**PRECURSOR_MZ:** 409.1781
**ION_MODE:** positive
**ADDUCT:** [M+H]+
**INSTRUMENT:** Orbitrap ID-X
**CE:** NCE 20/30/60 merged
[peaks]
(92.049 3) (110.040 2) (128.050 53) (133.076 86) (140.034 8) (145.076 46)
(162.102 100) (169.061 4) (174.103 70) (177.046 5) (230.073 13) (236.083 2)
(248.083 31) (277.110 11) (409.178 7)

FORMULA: C21H21FN6O2
SMILES: O=C(NCc1ncccc1F)c1coc(CCNCCc2nc3ccccc3[nH]2)n1
